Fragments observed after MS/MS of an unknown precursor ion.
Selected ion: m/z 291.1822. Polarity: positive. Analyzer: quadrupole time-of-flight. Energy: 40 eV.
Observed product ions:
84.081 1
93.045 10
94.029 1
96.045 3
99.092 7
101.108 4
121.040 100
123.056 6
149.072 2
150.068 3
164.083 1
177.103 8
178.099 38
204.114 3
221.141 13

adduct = [M+H]+
formula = C15H22N4O2
groups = amide; pyrimidine
smiles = Cc1ncncc1C(=O)N1CCCN(C(=O)C(C)C)CC1
